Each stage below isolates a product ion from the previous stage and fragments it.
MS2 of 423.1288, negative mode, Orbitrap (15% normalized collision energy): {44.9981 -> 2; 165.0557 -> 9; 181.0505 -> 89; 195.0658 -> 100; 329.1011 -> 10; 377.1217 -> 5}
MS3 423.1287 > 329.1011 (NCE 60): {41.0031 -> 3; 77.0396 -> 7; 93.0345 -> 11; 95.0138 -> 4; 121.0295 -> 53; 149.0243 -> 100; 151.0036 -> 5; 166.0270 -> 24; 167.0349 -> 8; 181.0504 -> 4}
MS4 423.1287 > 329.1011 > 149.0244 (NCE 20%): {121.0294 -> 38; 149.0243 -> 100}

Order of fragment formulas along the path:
C20H23O10- -(C2H6O4)-> C18H17O6- -(C10H12O3)-> C8H5O3-
How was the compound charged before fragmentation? [M+HCOO]-. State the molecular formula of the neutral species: C19H22O8. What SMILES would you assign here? c1cc(C(=O)OC)cc(OC)c1OC(CO)C(O)c1ccc(O)c(OC)c1.
